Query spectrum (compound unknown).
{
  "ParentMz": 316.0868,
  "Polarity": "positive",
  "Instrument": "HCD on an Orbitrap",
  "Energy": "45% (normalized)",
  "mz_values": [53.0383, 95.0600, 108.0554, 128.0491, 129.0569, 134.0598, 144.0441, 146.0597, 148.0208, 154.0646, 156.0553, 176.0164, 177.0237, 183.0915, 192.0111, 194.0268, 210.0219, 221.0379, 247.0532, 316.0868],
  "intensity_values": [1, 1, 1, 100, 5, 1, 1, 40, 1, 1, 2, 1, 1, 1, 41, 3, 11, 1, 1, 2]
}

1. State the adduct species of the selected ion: [M+H]+
2. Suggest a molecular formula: C14H13N5O2S
3. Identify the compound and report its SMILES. O=S(=O)(c1cccc2cccnc12)N1CC(n2nccn2)C1
